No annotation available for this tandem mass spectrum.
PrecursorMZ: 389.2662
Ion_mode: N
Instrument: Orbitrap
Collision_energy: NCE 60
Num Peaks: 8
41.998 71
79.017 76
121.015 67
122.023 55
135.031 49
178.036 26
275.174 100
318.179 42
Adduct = [M-H]-
Formula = C20H34N6O2
Smiles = CCCC(C)Oc1nc(N)c2[nH]c(=O)n(CCCCCN3CCCCC3)c2n1
